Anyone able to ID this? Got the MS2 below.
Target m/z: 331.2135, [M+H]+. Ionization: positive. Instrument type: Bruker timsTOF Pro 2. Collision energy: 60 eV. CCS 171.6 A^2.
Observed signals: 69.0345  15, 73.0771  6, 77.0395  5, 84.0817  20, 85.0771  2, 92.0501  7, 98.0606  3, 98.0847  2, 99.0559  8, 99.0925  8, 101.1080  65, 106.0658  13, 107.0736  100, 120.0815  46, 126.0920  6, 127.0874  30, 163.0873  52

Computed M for [M+H]+: 331.2135 - 1.0073 = 330.2062
Candidates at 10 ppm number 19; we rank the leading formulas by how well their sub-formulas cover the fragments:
C18H26N4O2 +2.0 ppm, 89%
C11H23FN10O +6.6 ppm, 89%
C15H27FN4O3 -1.5 ppm, 76%
C16H31N2O3P -3.0 ppm, 76%
Fragment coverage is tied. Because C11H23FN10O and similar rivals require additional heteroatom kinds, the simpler C18H26N4O2 is chosen (+2.0 ppm; RDBE 8).
Assigned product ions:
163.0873 C9H11N2O+, loss of C9H16N2O
127.0874 C6H11N2O+, loss of C12H16N2O
120.0815 C8H10N+, loss of C10H17N3O2
107.0736 C7H9N+, loss of C11H18N3O2
101.1080 C5H13N2+, loss of C13H14N2O2
Substructures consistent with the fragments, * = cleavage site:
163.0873 *C(=O)NCCc1ccc(C)nc1
120.0815 *CCc1ccc(C)nc1
107.0736 *Cc1ccc(C)nc1
101.1080 *N1CCCN(*)CC1
Annotation: Cc1ccc(CCNC(=O)N2CCCN(C(=O)C3CC3)CC2)cn1, C18H26N4O2
